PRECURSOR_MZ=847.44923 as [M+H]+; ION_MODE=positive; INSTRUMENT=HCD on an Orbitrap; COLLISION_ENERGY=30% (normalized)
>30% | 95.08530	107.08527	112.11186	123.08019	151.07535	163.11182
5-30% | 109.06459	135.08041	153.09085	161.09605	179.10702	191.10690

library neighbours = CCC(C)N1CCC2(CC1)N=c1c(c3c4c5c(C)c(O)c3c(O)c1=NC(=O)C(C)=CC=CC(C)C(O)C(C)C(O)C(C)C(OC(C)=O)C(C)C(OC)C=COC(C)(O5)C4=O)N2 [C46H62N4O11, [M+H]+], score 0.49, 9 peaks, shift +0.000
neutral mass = 846.4415
formula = C46H62N4O11
rdbe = 18
class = Macrolactams
groups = ester, lactam, ketone, phenol, alcohol, methoxy, tertiary amine
smiles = COC1C=COC2(C)Oc3c(C)c(O)c4c(O)c(c5c(c4c3C2=O)=NC2(CCN(CC(C)C)CC2)N=5)NC(=O)C(C)=CC=CC(C)C(O)C(C)C(O)C(C)C(OC(C)=O)C1C
name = rifabutin
